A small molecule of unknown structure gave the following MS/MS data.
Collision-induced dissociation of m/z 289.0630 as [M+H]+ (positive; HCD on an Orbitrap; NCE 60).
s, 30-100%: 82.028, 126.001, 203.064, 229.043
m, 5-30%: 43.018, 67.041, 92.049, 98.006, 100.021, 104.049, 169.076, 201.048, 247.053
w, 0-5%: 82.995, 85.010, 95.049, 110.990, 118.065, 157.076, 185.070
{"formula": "C14H12N2O3S", "smiles": "c1ccc(N(C(C)=O)c2nc(C=CC(=O)O)cs2)cc1"}
